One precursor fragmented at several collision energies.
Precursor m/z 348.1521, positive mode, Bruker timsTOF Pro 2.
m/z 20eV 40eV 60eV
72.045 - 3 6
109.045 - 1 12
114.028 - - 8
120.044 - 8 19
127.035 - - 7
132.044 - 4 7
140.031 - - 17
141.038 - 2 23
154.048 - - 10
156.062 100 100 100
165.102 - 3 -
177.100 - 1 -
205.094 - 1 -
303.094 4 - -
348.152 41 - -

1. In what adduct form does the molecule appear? [M+H]+
2. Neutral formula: C18H19F2N3O2
3. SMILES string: CN(C)C(=O)c1ccc(NC(=O)CN(C)c2ccc(F)c(F)c2)cc1
